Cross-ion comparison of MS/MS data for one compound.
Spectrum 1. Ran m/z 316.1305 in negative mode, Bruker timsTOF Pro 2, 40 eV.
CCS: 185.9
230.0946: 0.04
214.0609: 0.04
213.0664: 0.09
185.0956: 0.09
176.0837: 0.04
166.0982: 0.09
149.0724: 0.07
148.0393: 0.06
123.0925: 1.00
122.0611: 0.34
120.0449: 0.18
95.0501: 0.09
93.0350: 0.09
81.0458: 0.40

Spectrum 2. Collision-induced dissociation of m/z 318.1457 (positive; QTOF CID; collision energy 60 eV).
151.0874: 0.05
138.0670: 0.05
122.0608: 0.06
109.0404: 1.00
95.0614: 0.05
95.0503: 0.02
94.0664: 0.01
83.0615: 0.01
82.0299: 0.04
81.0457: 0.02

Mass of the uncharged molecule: 317.1378 from 316.1305 as [M-H]-; 317.1384 from 318.1457 as [M+H]+.
Q: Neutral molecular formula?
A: C16H19N3O4
Q: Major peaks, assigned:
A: from the [M-H]- precursor, 123.0925 C7H11N2-, 122.0611 C7H8NO-, 120.0449 C7H6NO-, 95.0501 C6H7O-, 81.0458 C4H5N2-
Q: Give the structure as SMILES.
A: O=C(O)C1c2ccoc2CCN1C(=O)c1cnn(CCC)c1C
Q: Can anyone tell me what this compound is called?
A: 5-(5-methyl-1-propyl-1H-pyrazole-4-carbonyl)-4H,5H,6H,7H-furo[3,2-c]pyridine-4-carboxylic acid
